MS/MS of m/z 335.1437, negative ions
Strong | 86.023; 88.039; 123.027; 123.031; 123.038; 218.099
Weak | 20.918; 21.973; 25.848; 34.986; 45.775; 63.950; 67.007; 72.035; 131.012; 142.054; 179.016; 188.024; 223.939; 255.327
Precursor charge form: [M-H]-
Formula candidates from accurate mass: C17H24N2O3S (+0.6 ppm), C14H22F2N2O5 (+3.9 ppm), C14H22F6O2 (-4.2 ppm), C10H24F3N4O3P (-8.4 ppm), C12H22ClFN6O2 (+9.8 ppm); 50 CHNOPSFCl formulas within 10 ppm
Which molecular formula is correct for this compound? C17H24N2O3S
Equivalents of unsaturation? 7
Translate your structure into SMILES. CN(CC(=O)O)C1CCCN(C(=O)c2sccc2C2CC2)CC1
Instrument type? Bruker timsTOF Pro 2
Energy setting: 40 eV
CCS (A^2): 251.2
